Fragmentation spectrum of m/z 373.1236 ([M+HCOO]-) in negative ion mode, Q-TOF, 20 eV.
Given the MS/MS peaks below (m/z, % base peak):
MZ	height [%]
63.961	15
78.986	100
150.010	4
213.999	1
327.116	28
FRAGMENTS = 327.116 C15H20FN2O3S-, 78.986 CH3O2S-, 63.961 O2S-
NEUTRAL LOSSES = CH2O2 (formic acid from the adduct) to 327.116
FORMULA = C15H21FN2O3S
RDBE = 6
GROUPS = amide, sulfone, aniline nitrogen, benzene ring, piperidine, aryl fluoride
SMILES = O=S(C)(=O)Cc1ccc(NCC(=O)N2CCCCC2)cc1F
